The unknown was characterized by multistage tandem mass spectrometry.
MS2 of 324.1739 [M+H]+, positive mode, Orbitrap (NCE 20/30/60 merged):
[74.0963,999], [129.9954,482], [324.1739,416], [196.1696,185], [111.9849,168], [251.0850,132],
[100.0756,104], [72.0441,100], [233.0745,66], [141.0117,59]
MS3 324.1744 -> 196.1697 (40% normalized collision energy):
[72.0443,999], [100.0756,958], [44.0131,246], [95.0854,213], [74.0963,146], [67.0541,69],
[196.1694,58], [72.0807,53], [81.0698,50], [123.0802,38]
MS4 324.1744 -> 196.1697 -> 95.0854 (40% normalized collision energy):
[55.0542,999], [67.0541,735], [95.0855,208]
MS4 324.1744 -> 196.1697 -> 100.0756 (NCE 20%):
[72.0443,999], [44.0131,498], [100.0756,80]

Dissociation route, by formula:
C16H26N3O2S+ -(C4H4N2OS)-> C12H22NO+ -(C5H11NO)-> C7H11+
C16H26N3O2S+ -(C4H4N2OS)-> C12H22NO+ -(C7H12)-> C5H10NO+
formula: C16H25N3O2S
smiles: CCN(CC)C(=O)CCC1CCN(C(=O)c2ccsn2)CC1
